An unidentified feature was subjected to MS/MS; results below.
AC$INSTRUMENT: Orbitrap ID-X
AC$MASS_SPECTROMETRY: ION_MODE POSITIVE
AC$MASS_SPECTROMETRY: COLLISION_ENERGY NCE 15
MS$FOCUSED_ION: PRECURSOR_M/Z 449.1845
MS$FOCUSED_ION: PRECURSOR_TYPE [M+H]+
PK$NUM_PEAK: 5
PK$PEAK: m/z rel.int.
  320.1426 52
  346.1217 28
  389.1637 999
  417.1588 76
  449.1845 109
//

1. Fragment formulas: 417.1588 C20H25N4O4S+; 389.1637 C19H25N4O3S+; 320.1426 C16H22N3O2S+
2. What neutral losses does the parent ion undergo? CH4O (methanol) to 417.1588
3. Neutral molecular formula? C21H28N4O5S
4. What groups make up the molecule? ester; methoxy; sulfonamide; urea; benzene ring
5. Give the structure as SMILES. COC(=O)C(C)NC(=O)N1CCCN(C2=NS(=O)(=O)C(c3ccc(C)cc3)=C2C)CC1
6. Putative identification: METHYL N-({4-[4-METHYL-5-(4-METHYLPHENYL)-1,1-DIOXIDO-3-ISOTHIAZOLYL]-1,4-DIAZEPAN-1-YL}CARBONYL)ALANINATE
